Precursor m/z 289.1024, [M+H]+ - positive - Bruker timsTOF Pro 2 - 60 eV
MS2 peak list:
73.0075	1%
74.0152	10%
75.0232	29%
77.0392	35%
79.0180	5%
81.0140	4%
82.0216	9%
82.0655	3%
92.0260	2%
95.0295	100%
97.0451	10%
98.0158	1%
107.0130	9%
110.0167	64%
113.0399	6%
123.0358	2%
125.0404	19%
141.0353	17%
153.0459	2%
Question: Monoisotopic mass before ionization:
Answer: 288.0944
Question: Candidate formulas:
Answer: C12H17FN2O3S (+2.5 ppm), C9H22Cl2N4S (+3.1 ppm), C15H16N2O2S (+6.5 ppm), C10H21ClO7 (-8.5 ppm), C12H20ClF3S (+8.6 ppm); 43 CHNOPSFCl formulas within 10 ppm
Question: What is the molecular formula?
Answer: C12H17FN2O3S
Question: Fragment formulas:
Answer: 125.0404 C7H6FO+; 113.0399 C6H6FO+; 110.0167 C6H3FO+; 97.0451 C6H6F+; 95.0295 C6H4F+; 82.0216 C5H3F+; 75.0232 C6H3+; 74.0152 C6H2+
Question: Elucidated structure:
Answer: COc1ccc(S(=O)(=O)N2CCCC(N)C2)cc1F
